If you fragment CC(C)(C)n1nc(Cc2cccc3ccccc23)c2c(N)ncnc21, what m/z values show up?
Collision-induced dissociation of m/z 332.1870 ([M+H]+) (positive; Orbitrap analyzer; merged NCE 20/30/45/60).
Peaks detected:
332.1873 | 313 / 276.1251 | 386 / 148.0616 | 999 / 141.0699 | 28 / 121.0508 | 20 / 93.0446 | 25 / 57.0446 | 44
